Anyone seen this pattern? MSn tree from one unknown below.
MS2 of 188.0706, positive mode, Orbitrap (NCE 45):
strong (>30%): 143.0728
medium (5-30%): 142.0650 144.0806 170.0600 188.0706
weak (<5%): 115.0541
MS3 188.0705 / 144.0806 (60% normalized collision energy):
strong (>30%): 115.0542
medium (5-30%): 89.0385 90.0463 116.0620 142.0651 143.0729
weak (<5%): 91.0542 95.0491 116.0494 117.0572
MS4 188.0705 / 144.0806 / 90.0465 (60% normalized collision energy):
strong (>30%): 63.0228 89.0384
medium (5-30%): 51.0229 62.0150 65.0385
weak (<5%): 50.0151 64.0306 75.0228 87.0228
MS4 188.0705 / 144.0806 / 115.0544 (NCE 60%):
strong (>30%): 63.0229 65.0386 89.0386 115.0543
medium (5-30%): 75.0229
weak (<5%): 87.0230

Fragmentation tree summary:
C11H10NO2+, minus CO2 gives C10H10N+, minus CH3N gives C9H7+
{"adduct": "[M+H]+", "formula": "C11H9NO2", "name": "2-(isoquinolin-4-yl)acetic acid", "smiles": "O=C(O)Cc1cncc2ccccc12"}
